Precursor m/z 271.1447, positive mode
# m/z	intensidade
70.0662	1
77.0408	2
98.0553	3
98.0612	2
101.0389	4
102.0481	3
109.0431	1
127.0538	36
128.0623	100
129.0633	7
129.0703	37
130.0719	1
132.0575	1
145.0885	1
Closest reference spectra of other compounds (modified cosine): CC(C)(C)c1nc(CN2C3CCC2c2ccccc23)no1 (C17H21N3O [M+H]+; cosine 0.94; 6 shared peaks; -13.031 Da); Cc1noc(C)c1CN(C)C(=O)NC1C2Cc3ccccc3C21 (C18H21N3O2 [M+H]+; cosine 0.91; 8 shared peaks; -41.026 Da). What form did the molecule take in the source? [M+H-H2O]+. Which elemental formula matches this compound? C16H20N2O3. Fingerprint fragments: 77.0408 = phenyl. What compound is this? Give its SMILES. CN1C(=O)CCC1C(=O)NCC1(O)Cc2ccccc2C1. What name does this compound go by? N-[(2-hydroxy-2,3-dihydro-1H-inden-2-yl)methyl]-1-methyl-5-oxopyrrolidine-2-carboxamide. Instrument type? Bruker timsTOF Pro 2. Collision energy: 60 eV. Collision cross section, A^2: 174.4.
